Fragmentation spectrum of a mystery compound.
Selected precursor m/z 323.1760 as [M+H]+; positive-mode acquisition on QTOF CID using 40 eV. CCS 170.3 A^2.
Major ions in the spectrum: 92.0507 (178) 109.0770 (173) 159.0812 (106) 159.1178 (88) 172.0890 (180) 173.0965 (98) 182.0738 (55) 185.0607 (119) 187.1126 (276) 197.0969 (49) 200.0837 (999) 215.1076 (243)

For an [M+H]+ ion, the uncharged species has mass 323.1760 - 1.0073 = 322.1687 Da.
Elemental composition C20H22N2O2 (+1.8 ppm, RDBE 11), picked from 27 formulas within 10 ppm.
Product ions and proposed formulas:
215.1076 C14H15O2+, loss of C6H8N2
200.0837 C13H12O2+, loss of C7H11N2
187.1126 C13H15O+, loss of C7H8N2O
185.0607 C12H9O2+, loss of C8H14N2
173.0965 C12H13O+, loss of C8H10N2O
172.0890 C12H12O+, loss of C8H11N2O
159.0812 C11H11O+, loss of C9H12N2O
109.0770 C6H9N2+, loss of C14H14O2
92.0507 C6H6N+, loss of C14H17NO2
Substructures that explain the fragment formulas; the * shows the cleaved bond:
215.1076 *C(=O)C1CC12CCOc1cc(C)c(C)cc12
187.1126 *C1CC12CCOc1cc(C)c(C)cc12
159.0812 *C1(*)CCOc2cc(C)c(C)cc21
109.0770 *NCc1ccccn1
These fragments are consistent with (2'R,4S)-6,7-dimethyl-N-[(pyridin-2-yl)methyl]-2,3-dihydrospiro[1-benzopyran-4,1'-cyclopropane]-2'-carboxamide, C20H22N2O2 (Cc1cc2c(cc1C)C1(CCO2)CC1C(=O)NCc1ccccn1).
